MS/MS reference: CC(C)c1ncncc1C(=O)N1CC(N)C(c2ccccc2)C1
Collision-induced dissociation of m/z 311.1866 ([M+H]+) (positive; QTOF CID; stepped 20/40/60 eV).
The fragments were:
m/z (Th) | norm. int.
:--- | :---
77.0390 | 6
94.0655 | 13
104.0499 | 10
121.0764 | 16
128.0624 | 6
129.0701 | 15
131.0610 | 21
146.0967 | 26
149.0713 | 100
163.1233 | 42
294.1604 | 5
311.1870 | 51
Collision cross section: 177.2
